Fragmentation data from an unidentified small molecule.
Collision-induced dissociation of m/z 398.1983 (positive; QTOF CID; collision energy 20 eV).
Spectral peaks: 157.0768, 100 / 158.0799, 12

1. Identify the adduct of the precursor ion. [M+H]+
2. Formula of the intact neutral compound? C24H23N5O
3. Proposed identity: 3-cyclopropyl-N-methyl-1-phenyl-N-[(1-phenyl-1H-pyrazol-4-yl)methyl]-1H-pyrazole-5-carboxamide
4. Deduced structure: CN(Cc1cnn(-c2ccccc2)c1)C(=O)c1cc(C2CC2)nn1-c1ccccc1
